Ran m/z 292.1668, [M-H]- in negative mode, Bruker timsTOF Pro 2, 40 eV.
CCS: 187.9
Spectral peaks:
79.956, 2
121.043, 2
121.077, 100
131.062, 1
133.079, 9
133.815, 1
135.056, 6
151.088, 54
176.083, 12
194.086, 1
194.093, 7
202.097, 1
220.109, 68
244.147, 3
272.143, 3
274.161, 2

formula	C15H23N3O3
smiles	C(=CC)CC(CO)NC(=O)c1c[nH]nc1C1CCOCC1
